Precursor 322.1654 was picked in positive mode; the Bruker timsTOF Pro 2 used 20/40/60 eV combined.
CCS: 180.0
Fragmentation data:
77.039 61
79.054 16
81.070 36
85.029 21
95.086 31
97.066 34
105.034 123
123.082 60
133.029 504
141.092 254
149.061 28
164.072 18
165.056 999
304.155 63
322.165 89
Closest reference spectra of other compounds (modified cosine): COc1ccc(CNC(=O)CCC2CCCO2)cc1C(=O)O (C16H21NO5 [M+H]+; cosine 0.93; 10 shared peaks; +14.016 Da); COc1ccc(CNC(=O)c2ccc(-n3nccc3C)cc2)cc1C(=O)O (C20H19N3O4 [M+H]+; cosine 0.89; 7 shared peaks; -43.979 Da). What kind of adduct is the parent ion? [M+H]+. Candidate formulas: C17H23NO5 (+1.6 ppm), C15H28FNOS2 (-4.7 ppm), C15H22F3NO3 (+9.2 ppm), C13H24F5NS (+9.8 ppm); 28 CHNOPSFCl formulas within 10 ppm. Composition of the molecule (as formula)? C17H23NO5. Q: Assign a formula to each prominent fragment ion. 165.056 C9H9O3+, 141.092 C8H13O2+, 133.029 C8H5O2+. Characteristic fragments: 105.034 = benzoyl, 77.039 = phenyl. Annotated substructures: carboxylic acid; amide; methoxy; benzene ring. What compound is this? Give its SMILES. c1cc(CNC(=O)CCC2CCCCO2)cc(C(=O)O)c1OC.
